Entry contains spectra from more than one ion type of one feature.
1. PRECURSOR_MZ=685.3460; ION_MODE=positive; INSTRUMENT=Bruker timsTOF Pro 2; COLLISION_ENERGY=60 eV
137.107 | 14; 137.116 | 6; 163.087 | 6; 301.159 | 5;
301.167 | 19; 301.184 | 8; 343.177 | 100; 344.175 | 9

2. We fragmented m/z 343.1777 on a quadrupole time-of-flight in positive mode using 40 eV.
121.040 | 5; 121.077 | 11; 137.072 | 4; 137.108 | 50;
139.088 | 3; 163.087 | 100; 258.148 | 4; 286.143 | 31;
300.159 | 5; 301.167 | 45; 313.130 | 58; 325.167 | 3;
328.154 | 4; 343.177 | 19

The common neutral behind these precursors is 342.1694 from 685.3460 as [2M+H]+, 342.1704 from 343.1777 as [M+H]+.
Elemental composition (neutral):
C18H22N4O3
Main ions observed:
from the [2M+H]+ precursor, 343.177 C18H23N4O3+, 301.167 C16H21N4O2+, 163.087 C9H11N2O+, 137.107 C8H13N2+
Annotation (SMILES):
COc1cc(NC(=O)c2cnc3n2CCCCC3)ccc1NC(C)=O
